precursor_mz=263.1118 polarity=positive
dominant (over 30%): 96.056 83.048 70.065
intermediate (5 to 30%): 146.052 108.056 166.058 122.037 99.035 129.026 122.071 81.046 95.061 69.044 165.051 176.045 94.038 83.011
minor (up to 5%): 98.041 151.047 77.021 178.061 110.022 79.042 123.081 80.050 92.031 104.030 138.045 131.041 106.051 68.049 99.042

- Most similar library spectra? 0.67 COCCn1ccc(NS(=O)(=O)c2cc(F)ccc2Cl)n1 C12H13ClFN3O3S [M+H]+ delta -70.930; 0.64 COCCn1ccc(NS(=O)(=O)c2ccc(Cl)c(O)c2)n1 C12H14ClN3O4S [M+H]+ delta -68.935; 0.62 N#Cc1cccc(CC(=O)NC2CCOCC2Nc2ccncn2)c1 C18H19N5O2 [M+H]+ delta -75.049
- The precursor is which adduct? [M+H]+
- Which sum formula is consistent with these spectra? C10H13F3N4O
- Label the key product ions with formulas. 146.052 C5H6F2N3+, 108.056 C5H6N3+, 96.056 C4H6N3+, 83.048 C5H7O+, 70.065 C4H8N+
- What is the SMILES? O=C(CNC1CC1)Nc1ccn(CC(F)(F)F)n1
- Instrument: Bruker timsTOF Pro 2
- CE: 60 eV
- Collision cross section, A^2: 153.5
